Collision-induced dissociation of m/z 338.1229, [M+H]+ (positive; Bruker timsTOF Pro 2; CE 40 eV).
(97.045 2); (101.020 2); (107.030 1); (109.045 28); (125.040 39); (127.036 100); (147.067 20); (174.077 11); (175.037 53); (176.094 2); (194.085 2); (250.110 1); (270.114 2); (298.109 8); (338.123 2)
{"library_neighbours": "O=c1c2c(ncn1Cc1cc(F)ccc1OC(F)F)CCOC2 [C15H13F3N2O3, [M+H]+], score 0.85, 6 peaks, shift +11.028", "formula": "C15H14F3N5O", "fragments": "175.037 C8H6F3O+; 147.067 C7H7N4+; 127.036 C7H5F2+; 125.040 C7H6FO+; 109.045 C7H6F+", "diagnostic_ions": "109.045 = fluorobenzyl", "smiles": "Cc1nc(NCc2c(F)cccc2OC(F)F)c2cnn(C)c2n1"}
